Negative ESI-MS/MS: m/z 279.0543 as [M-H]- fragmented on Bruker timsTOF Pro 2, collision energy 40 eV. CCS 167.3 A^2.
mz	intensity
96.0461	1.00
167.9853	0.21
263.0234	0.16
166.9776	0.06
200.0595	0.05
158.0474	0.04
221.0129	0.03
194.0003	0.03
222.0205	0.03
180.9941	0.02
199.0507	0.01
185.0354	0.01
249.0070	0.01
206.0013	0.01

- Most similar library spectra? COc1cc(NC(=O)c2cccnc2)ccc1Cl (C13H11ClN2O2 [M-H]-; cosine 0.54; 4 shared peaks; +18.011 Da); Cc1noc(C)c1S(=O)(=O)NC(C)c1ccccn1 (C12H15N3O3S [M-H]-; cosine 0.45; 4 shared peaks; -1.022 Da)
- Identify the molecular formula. C13H13ClN2O3
- Predicted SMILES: c1(C)nc(C)c(C(=O)Nc2ccc(Cl)c(OC)c2)o1
- Name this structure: N-(4-chloro-3-methoxyphenyl)-2,4-dimethyl-1,3-oxazole-5-carboxamide
